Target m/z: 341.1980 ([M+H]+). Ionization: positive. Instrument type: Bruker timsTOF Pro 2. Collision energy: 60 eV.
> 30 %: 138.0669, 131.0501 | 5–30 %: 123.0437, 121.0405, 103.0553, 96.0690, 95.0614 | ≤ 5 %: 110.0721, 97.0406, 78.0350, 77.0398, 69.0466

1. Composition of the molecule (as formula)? C19H24N4O2
2. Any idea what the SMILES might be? Cc1nn(C(C)C)c(C)c1NC(=O)N(C)Cc1cc2ccccc2o1
3. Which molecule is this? 1-[(1-benzofuran-2-yl)methyl]-3-[3,5-dimethyl-1-(propan-2-yl)-1H-pyrazol-4-yl]-1-methylurea
